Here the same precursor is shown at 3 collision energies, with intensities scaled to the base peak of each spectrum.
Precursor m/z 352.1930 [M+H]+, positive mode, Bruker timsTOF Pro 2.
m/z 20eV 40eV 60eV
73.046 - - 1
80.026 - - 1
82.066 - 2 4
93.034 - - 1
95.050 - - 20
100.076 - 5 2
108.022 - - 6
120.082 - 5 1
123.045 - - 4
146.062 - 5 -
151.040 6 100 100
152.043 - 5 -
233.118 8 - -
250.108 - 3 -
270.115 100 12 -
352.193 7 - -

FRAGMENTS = 270.115 C13H17FNO4+
FORMULA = C19H26FNO4
NAME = {1-[2-(cyclohexyloxy)-4-methoxybenzoyl]-3-fluoropyrrolidin-3-yl}methanol
SMILES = COc1ccc(C(=O)N2CCC(F)(CO)C2)c(OC2CCCCC2)c1
